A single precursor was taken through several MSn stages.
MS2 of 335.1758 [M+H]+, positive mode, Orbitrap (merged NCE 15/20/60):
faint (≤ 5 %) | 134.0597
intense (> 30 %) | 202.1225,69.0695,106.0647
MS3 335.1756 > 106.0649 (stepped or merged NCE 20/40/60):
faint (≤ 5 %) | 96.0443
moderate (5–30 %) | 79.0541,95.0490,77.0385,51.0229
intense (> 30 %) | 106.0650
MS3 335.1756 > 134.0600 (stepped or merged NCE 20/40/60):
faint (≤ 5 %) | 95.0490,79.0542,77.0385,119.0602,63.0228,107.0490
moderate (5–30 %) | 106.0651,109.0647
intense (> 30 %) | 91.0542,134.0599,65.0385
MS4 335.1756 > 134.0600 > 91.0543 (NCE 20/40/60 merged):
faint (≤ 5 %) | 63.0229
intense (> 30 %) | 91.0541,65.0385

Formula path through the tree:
C21H23N2O2+ -(C14H15NO2)-> C7H8N+
C21H23N2O2+ -(C13H15NO)-> C8H8NO+ -(CHNO)-> C7H7+
{"formula": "C21H22N2O2", "smiles": "N#CCc1ccc(OCc2cccc(NC(=O)C3CCCC3)c2)cc1"}
